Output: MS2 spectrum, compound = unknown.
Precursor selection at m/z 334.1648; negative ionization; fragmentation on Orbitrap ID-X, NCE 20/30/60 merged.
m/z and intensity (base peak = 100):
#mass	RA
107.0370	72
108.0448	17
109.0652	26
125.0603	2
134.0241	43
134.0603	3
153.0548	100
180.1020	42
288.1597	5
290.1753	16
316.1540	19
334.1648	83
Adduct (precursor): [M-H]-. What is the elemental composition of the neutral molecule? C18H25NO5. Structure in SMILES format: CCOCCOc1cccc(NC(=O)C2CCCCC2C(=O)O)c1. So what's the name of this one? 2-{[3-(2-ethoxyethoxy)anilino]carbonyl}cyclohexanecarboxylic acid.
